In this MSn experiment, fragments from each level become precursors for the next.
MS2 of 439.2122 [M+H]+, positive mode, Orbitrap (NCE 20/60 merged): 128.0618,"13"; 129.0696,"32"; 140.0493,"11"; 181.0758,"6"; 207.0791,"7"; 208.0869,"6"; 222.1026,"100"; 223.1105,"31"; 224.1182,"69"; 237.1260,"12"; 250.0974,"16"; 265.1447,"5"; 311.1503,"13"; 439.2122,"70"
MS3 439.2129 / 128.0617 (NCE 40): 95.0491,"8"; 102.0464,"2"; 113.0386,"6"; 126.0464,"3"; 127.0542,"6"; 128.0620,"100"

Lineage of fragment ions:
C27H27N4O2+, minus C17H19N4O2 gives C10H8+
Neutral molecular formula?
C27H26N4O2
Assigned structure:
Cc1nn(C)c2nc(-c3ccccc3)cc(C(=O)N3CCOC4(CCc5ccccc54)C3)c12
